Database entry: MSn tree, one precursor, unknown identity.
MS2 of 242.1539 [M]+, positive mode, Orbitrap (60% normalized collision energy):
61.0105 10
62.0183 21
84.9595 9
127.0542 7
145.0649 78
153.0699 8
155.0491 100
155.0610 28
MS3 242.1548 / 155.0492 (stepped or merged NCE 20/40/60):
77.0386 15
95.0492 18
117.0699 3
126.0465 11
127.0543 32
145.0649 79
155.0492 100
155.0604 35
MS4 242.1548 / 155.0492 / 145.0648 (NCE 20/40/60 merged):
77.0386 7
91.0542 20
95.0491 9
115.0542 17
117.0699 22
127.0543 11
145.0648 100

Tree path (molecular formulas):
C16H20NO+, minus C5H13N gives C11H7O+
1. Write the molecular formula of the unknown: C16H20NO+
2. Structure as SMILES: C[N+](C)(C)CCC(=O)c1ccc2ccccc2c1
3. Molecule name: beta-NETA
